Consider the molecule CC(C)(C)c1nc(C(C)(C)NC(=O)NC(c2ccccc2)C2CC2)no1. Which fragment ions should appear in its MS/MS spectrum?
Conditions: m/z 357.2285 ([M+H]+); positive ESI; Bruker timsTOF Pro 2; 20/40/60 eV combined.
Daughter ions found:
mz,intensity,formula
91.0549,48,C7H7+
115.0550,4,C9H7+
116.0628,9,C9H8+
129.0707,7,C10H9+
131.0865,100,C10H11+
167.1189,13,C9H15N2O+
184.1454,23,C9H18N3O+
CCS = 189.1
